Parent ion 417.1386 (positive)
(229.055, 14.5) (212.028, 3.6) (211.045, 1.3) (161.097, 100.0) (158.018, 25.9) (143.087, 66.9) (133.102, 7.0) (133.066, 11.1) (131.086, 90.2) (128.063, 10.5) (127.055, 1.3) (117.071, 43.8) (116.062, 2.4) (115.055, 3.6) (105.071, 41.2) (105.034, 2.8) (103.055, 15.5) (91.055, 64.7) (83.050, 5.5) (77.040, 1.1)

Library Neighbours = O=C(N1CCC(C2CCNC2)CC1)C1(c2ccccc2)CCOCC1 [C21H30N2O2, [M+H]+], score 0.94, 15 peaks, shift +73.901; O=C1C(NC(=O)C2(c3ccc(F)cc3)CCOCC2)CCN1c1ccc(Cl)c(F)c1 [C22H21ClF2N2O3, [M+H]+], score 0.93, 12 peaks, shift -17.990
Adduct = [M+H]+
Candidate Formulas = C18H23F2N2O5P (+0.1 ppm), C17H19F3N4O5 (+1.4 ppm), C22H22ClFN2O3 (+2.5 ppm), C16H22F5N2O3P (+6.0 ppm); 202 CHNOPSFCl formulas within 10 ppm
Formula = C22H22ClFN2O3
Fragments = 229.055 C10H11ClFN2O+; 212.028 C10H8ClFNO+; 158.018 C7H6ClFN+; 83.050 C5H7O+
Rdbe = 12
Smiles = c1cc(N2CCC(NC(=O)C3(c4ccccc4)CCOCC3)C2=O)cc(Cl)c1F
Instrument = Bruker timsTOF Pro 2
Collision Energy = 40 eV
Ccs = 201.4
